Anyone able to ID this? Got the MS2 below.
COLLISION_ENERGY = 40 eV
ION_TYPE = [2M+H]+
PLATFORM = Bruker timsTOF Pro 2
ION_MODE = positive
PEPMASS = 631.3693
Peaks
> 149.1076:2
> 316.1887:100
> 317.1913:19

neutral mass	315.1808
fragments	316.1887 C15H22N7O+
formula	C15H21N7O
smiles	CC1(C)Cc2[nH]ncc2CN(C(=O)c2nc3n(n2)CCCN3)C1
